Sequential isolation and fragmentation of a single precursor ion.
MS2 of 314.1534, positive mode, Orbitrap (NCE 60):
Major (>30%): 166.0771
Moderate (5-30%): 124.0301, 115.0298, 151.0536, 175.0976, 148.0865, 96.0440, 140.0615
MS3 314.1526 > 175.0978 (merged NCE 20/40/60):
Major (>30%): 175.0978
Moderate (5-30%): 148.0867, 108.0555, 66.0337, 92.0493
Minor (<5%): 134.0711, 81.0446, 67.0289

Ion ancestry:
C15H17FN7+ -(C6H6FN3)-> C9H11N4+
Q: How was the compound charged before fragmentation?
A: [M+H]+
Q: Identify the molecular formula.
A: C15H16FN7
Q: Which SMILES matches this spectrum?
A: Cc1cc(N2CCN(c3ncc(F)cn3)CC2)n2nccc2n1
